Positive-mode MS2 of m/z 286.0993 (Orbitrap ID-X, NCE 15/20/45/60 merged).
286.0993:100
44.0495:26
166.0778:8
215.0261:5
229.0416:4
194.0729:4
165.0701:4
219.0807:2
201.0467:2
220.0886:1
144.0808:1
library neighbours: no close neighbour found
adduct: [M+H]+
formula: C17H16ClNO
fragments: 215.0261 C13H8ClO+, 166.0778 C13H10+, 44.0495 C2H6N+
class: Benzoxepines / Dibenzoxepines
smiles: CN1CC2c3ccccc3Oc3ccc(Cl)cc3C2C1
name: Asenapine
